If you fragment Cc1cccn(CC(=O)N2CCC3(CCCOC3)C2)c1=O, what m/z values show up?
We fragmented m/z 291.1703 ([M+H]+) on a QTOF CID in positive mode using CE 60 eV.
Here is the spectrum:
strong (>30%): 92.050 [C6H6N+]
medium (5-30%): 94.066 [C6H8N+] 122.061 [C7H8NO+]
weak (<5%): 65.040 [C5H5+] 78.035 [C5H4N+] 150.055 [C8H8NO2+] 77.039 [C6H5+]
Collision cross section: 168.9
